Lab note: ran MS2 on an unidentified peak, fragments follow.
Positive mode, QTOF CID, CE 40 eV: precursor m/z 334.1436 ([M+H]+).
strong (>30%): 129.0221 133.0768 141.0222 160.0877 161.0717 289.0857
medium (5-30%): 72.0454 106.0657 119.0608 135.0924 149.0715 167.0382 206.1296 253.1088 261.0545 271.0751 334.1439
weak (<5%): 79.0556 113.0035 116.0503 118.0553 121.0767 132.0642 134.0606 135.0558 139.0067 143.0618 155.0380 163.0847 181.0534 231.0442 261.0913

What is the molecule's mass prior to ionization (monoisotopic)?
333.1356
Precursor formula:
C16H21ClN5O+
Assigned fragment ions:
289.0857 C14H14ClN4O+; 261.0545 C12H10ClN4O+; 161.0717 C9H9N2O+; 160.0877 C9H10N3+; 141.0222 C6H6ClN2+; 133.0768 C8H9N2+; 129.0221 C5H6ClN2+; 106.0657 C7H8N+
Note: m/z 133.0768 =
C8H9N2+
Which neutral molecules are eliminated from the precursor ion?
C2H7N (dimethylamine or ethylamine) to 289.0857
Elemental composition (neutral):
C16H20ClN5O
What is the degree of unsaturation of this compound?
9
Functional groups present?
amide, pyridine, piperidine, pyrazole, aryl chloride
Proposed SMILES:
CN(C)C(=O)c1c[nH]nc1C1CCCN(c2ccncc2Cl)C1
